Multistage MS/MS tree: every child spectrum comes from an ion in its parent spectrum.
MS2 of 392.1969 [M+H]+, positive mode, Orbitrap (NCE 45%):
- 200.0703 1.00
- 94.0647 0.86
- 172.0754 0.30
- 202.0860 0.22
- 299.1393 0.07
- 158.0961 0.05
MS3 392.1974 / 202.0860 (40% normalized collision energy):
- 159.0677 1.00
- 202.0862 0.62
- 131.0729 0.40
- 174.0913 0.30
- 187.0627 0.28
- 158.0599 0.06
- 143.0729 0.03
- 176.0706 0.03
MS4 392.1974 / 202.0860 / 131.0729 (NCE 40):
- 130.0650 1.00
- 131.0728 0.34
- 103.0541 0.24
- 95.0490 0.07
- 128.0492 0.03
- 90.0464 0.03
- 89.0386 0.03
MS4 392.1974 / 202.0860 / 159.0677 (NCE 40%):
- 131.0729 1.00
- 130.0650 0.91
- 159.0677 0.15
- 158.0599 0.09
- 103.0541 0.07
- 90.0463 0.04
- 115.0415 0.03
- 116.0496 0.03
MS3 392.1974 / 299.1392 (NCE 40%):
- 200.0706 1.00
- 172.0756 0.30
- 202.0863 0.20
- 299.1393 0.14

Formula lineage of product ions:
C23H26N3O3+, minus C11H14N2O gives C12H12NO2+, minus C3H3O2 gives C9H9N+
C23H26N3O3+, minus C11H14N2O gives C12H12NO2+, minus C2H3O gives C10H9NO+
C23H26N3O3+, minus C6H7N gives C17H19N2O3+
{"formula": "C23H25N3O3", "smiles": "c12cc(OC)ccc1cc(C(=O)N1CCC(O)(Cc3ccncc3)CC1)c(C)n2"}
